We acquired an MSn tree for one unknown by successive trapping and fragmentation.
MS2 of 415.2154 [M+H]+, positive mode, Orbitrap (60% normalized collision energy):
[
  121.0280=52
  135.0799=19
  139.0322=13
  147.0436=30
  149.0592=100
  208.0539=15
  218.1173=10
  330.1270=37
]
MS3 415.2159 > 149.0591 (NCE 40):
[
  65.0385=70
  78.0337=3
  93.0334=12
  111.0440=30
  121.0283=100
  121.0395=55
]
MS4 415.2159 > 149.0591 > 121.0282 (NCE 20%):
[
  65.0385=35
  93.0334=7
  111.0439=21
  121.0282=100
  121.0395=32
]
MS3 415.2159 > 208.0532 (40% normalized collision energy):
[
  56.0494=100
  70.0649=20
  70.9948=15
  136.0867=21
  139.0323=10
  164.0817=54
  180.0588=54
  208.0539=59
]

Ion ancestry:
C22H31N4O2S+ -(C13H22N4S)-> C9H9O2+ -(C2H4)-> C7H5O2+
C22H31N4O2S+ -(C13H21NO)-> C9H10N3OS+
Neutral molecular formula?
C22H30N4O2S
Can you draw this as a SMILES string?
CCOc1ccc(C(=O)N2CCN(c3nc(CN4CCCCC4)cs3)CC2)cc1
Assigned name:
1-(4-ETHOXYBENZOYL)-4-{4-[(PIPERIDIN-1-YL)METHYL]-1,3-THIAZOL-2-YL}PIPERAZINE
